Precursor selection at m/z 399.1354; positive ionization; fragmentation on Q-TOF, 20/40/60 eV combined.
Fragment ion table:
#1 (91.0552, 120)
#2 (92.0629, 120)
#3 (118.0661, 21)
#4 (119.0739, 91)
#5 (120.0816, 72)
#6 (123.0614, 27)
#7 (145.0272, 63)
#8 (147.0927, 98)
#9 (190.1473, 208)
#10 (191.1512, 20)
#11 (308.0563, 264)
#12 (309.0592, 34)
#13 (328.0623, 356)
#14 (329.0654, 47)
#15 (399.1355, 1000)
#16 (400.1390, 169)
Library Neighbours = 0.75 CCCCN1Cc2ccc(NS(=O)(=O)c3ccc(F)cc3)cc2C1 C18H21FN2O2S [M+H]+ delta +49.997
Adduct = [M+H]+
Neutral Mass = 398.1276
Candidate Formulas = C14H25ClFN4O4P (-1.2 ppm), C19H21F3N2O2S (+1.4 ppm), C14H17ClF2N10 (-3.3 ppm), C14H16F2N8O4 (+4.7 ppm), C10H20F5N6O3P (+6.7 ppm); 170 CHNOPSFCl formulas within 10 ppm
Formula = C19H21F3N2O2S
Groups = tertiary amine, aniline nitrogen, sulfonamide, benzene ring, trifluoromethyl
Smiles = CCCCN1Cc2ccc(NS(=O)(=O)c3ccccc3C(F)(F)F)cc2C1
